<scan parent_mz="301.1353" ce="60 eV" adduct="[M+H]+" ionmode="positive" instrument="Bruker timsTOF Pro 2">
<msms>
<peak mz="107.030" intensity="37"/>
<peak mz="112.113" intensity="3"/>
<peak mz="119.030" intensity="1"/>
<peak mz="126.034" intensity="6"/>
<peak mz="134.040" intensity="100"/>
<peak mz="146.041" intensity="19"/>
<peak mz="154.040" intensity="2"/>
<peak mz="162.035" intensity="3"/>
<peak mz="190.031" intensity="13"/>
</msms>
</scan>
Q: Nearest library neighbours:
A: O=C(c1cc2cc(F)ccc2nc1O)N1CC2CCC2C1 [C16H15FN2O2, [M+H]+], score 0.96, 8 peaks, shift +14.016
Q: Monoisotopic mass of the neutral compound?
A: 300.1274
Q: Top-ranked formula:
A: C17H17FN2O2
Q: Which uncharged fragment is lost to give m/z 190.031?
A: C7H13N
Q: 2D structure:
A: O=C(c1cc2cc(F)ccc2nc1O)N1CC2CCCC2C1
